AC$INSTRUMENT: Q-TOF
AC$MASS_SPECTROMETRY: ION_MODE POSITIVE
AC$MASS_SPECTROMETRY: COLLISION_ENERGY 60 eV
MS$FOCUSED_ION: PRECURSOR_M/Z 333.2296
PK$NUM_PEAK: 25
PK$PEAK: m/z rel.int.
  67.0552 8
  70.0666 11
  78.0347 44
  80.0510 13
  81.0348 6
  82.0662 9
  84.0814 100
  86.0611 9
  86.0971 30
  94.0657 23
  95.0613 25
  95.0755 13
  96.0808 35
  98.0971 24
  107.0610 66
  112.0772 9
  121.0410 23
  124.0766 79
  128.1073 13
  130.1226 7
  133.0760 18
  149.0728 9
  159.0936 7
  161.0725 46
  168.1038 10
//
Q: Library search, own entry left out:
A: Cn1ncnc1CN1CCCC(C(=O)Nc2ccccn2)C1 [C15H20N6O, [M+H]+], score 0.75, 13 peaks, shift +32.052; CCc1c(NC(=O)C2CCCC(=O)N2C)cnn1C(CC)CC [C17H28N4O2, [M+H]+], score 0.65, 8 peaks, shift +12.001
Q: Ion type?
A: [M+H]+
Q: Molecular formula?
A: C18H28N4O2
Q: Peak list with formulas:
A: 161.0725 C9H9N2O+, 124.0766 C7H10NO+, 107.0610 C6H7N2+, 84.0814 C5H10N+, 78.0347 C5H4N+
Q: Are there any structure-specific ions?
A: 84.0814 = tetrahydropyridinium (piperidine type)
Q: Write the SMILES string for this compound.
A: CN(CC(O)CN1CCCC(C(=O)Nc2ccccn2)C1)C1CC1
